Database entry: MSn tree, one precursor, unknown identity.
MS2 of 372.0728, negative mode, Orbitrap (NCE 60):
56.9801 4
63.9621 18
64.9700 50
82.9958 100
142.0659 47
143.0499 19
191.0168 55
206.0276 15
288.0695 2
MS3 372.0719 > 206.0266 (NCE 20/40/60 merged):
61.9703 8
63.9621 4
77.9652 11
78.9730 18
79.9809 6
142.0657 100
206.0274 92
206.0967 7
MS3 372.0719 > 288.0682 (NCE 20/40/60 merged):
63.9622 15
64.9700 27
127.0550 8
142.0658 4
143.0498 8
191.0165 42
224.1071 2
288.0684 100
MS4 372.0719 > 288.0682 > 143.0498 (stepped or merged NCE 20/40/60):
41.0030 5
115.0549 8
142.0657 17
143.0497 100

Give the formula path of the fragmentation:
C19H18NO3S2- -(C9H10OS)-> C10H8NO2S-
1. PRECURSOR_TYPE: [M-H]-
2. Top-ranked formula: C19H19NO3S2
3. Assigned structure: C1(C(O)(CNS(=O)(=O)c2cccc3ccccc23)c2cccs2)CC1
